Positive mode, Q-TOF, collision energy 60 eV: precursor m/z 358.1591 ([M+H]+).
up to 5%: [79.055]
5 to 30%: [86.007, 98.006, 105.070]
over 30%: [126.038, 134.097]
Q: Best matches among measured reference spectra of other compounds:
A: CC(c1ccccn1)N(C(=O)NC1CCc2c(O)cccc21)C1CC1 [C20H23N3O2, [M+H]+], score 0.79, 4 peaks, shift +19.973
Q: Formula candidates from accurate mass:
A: C16H24FN3O3S (-1.2 ppm), C19H23N3O2S (+2.0 ppm), C18H22F3NO3 (-9.4 ppm); 67 CHNOPSFCl formulas within 10 ppm
Q: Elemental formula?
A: C19H23N3O2S
Q: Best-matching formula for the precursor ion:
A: C19H24N3O2S+
Q: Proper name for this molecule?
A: 1-(2,3-dimethylphenyl)-5-oxo-N-[2-(1,3-thiazol-2-yl)propan-2-yl]pyrrolidine-3-carboxamide
Q: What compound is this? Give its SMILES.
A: c1csc(C(C)(C)NC(=O)C2CC(=O)N(c3cccc(C)c3C)C2)n1
